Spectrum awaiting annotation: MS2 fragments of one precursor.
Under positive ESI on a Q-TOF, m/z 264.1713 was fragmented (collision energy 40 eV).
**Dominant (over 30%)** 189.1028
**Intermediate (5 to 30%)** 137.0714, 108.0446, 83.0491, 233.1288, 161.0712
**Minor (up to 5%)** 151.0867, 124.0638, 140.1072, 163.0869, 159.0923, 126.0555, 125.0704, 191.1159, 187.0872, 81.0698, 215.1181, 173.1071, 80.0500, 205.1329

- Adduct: [M+H]+
- Molecular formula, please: C14H21N3O2
- What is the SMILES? CNC(=O)CC1CCN(c2cc(CO)ccn2)CC1
